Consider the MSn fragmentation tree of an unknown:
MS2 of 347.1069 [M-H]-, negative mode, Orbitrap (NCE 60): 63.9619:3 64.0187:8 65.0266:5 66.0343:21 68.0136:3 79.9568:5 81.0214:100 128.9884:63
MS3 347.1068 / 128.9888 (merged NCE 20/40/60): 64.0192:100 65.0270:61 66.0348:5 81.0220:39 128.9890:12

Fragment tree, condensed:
C17H19N2O4S-, minus C13H16NO2 gives C4H3NO2S-
Question: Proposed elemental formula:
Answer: C17H20N2O4S
Question: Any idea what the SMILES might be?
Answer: CC(C1CC1)N(Cc1ccccc1)S(=O)(=O)c1c[nH]c(C(=O)O)c1
Question: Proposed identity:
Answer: 4-[benzyl(1-cyclopropylethyl)sulfamoyl]-1H-pyrrole-2-carboxylic acid
